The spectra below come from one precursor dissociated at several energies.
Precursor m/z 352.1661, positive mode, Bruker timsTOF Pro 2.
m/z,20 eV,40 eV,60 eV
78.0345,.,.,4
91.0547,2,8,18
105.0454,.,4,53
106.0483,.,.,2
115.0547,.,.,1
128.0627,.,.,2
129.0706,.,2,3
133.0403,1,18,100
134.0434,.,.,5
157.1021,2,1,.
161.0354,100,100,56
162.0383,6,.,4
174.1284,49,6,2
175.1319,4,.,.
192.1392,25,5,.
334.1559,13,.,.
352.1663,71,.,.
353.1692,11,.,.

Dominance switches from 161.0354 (C8H5N2O2+) to 133.0403 (C7H5N2O+) across the collision energy range.
adduct: [M+H]+
fragments: 334.1559 C20H20N3O2+; 192.1392 C12H18NO+; 174.1284 C12H16N+; 161.0354 C8H5N2O2+; 133.0403 C7H5N2O+; 105.0454 C6H5N2+; 91.0547 C7H7+
formula: C20H21N3O3
smiles: O=C(c1ccc2[nH]c(=O)[nH]c2c1)N1CCCC1(CO)Cc1ccccc1
name: 5-[2-benzyl-2-(hydroxymethyl)pyrrolidine-1-carbonyl]-2,3-dihydro-1H-1,3-benzodiazol-2-one
